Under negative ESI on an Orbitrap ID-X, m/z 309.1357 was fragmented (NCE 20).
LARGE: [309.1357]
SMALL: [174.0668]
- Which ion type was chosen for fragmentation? [M-H]-
- What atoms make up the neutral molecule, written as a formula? C17H18N4O2
- Contained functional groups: amide; benzene ring; pyridine; imidazole
- Inferred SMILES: c1(OCC)ncccc1CN(C)C(=O)c1ccc2nc[nH]c2c1
- Name: N-[(2-ETHOXYPYRIDIN-3-YL)METHYL]-N-METHYL-1H-1,3-BENZODIAZOLE-5-CARBOXAMIDE
